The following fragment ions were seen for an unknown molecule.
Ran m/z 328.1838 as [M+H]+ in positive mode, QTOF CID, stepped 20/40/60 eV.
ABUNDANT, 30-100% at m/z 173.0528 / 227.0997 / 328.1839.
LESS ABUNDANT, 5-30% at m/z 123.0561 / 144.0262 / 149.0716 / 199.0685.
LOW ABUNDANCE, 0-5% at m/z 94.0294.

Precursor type [M+H]+; M(neutral) = 328.1838 - 1.0073 = 327.1765 Da.
Formula: C16H23F2N3O2, +2.1 ppm, RDBE 6 (one of 28 candidates at 10 ppm).
Annotated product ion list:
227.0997 C11H13F2N2O+, loss of C5H11NO
199.0685 C9H9F2N2O+, loss of C7H15NO
173.0528 C7H7F2N2O+, loss of C9H17NO
144.0262 C6H4F2NO+, loss of C10H20N2O
Substructure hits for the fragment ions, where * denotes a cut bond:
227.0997 *C1CCN(c2ccc(OC(F)F)cn2)CC1
144.0262 *c1ccc(OC(F)F)cn1
The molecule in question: 4-{1-[5-(difluoromethoxy)pyridin-2-yl]piperidin-4-yl}-2-methylmorpholine (C16H23F2N3O2), SMILES CC1CN(C2CCN(c3ccc(OC(F)F)cn3)CC2)CCO1.
